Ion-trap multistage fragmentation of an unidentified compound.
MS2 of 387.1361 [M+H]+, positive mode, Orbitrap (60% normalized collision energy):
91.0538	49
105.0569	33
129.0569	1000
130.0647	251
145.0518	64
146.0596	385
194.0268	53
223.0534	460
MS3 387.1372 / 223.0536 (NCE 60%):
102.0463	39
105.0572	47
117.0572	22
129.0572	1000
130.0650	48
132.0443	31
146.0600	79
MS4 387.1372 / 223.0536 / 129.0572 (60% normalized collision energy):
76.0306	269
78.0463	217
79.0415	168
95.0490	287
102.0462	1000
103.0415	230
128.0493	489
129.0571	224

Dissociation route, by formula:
C20H23N2O4S+, minus C10H12O2 gives C10H11N2O2S+, minus CH4NO2S gives C9H7N+
Formula: C20H22N2O4S
Smiles: CCOc1ccc(C(CO)N(C)S(=O)(=O)c2cccc3cnccc23)cc1
